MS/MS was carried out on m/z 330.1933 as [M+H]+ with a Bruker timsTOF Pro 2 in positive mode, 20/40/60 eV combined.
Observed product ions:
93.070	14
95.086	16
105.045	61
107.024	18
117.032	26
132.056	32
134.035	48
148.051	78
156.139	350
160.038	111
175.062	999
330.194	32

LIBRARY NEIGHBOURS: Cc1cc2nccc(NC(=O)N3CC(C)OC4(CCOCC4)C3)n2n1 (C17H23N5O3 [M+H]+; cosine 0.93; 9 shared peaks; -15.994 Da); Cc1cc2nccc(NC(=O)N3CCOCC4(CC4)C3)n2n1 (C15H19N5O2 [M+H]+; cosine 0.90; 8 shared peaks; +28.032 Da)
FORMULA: C17H23N5O2
GROUPS: urea, pyrazole, pyrimidine
NAME: N-{2-methylpyrazolo[1,5-a]pyrimidin-7-yl}-3-[(oxan-4-yl)methyl]azetidine-1-carboxamide
SMILES: Cc1cc2nccc(NC(=O)N3CC(CC4CCOCC4)C3)n2n1
